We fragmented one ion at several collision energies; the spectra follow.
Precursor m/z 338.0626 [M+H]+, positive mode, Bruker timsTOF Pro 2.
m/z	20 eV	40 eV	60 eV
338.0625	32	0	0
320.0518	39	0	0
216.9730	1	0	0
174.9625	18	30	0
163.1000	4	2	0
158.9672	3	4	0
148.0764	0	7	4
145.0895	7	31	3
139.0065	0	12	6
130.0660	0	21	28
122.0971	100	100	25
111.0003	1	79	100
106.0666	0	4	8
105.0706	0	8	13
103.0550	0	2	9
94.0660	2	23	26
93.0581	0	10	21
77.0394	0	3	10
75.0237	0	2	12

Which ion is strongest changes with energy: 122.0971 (C8H12N+) at the low end, 111.0003 (C6H4Cl+) at the high end.
Fragments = 320.0518 C16H15ClNO2S+; 174.9625 C6H4ClO2S+; 145.0895 C10H11N+; 130.0660 C9H8N+; 122.0971 C8H12N+; 111.0003 C6H4Cl+; 105.0706 C8H9+; 94.0660 C6H8N+
Formula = C16H16ClNO3S
Smiles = CCc1ccc(NC(=O)CS(=O)(=O)c2ccc(Cl)cc2)cc1
